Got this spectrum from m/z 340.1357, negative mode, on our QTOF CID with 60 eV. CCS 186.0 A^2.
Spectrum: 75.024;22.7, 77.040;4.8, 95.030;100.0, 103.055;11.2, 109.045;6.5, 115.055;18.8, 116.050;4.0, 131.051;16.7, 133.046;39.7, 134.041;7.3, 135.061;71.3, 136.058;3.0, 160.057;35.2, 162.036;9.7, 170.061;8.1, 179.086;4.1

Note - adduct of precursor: [M-H]-. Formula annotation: C20H20FNO3. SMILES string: O=C(O)c1ccc(CCC(=O)N2CCCC2c2cccc(F)c2)cc1.
